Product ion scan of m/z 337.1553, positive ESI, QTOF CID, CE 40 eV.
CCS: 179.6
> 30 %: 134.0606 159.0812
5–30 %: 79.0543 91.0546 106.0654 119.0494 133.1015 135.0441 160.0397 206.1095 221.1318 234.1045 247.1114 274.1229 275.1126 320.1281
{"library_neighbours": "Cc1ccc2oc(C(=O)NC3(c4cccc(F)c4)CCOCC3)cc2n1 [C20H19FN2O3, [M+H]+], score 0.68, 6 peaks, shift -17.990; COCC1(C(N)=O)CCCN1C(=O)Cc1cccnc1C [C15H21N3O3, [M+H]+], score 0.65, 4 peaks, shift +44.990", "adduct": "[M+H]+", "formula": "C20H20N2O3", "fragments": "320.1281 C20H18NO3+, 160.0397 C9H6NO2+, 159.0812 C11H11O+, 134.0606 C8H8NO+, 106.0654 C7H8N+", "groups": "amide; benzene ring; furan", "smiles": "c1ccc(C(N)=O)cc1CNC(=O)Cc1coc2c(C)c(C)ccc12"}
